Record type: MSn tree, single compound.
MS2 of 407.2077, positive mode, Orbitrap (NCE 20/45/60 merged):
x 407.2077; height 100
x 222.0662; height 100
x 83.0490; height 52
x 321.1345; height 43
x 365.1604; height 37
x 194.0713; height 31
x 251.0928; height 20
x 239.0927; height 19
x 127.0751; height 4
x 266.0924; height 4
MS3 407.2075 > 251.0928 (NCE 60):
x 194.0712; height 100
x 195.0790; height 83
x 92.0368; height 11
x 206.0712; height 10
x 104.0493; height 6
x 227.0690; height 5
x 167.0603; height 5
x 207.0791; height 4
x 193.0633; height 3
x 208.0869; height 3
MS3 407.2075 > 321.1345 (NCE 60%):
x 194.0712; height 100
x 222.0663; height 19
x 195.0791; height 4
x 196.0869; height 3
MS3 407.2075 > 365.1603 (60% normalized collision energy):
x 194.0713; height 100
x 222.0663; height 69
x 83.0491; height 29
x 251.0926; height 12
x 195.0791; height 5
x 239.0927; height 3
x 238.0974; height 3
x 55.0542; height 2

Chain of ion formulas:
C23H27N4O3+ -(C9H16O2)-> C14H11N4O+
C23H27N4O3+ -(C5H10O)-> C18H17N4O2+
C23H27N4O3+ -(C3H6)-> C20H21N4O3+
What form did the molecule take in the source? [M+H]+. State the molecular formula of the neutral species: C23H26N4O3. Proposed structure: CC(C)n1c(-c2cccc(C(=O)N3CCC4(CC3)OCCO4)c2)nc2cccnc21.
